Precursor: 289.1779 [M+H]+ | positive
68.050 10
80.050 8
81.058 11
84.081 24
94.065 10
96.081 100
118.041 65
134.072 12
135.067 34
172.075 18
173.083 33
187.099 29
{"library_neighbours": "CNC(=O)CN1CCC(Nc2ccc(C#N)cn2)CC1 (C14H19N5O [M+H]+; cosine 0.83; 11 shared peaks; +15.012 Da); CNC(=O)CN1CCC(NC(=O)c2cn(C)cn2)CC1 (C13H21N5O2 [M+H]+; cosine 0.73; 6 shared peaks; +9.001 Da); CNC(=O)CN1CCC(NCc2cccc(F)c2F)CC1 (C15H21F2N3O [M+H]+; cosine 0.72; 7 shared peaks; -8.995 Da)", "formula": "C14H20N6O", "fragments": "187.099 C10H11N4+; 173.083 C9H9N4+; 135.067 C6H7N4+; 118.041 C6H4N3+; 96.081 C6H10N+", "smiles": "CNC(=O)CN1CCC(Nc2ncnc3[nH]ccc23)CC1", "instrument": "Bruker timsTOF Pro 2", "collision_energy": "60 eV", "ccs": "164.8"}
